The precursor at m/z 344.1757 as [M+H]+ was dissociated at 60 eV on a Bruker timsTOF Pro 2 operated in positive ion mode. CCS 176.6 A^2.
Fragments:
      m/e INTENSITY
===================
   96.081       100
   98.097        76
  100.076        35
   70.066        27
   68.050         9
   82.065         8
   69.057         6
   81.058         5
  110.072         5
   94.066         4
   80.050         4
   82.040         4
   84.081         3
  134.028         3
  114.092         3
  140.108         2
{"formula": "C14H25N5O3S", "smiles": "C1C(S(=O)(=O)N2CCOCC2)CCCN1Cc1ncnn1CC"}
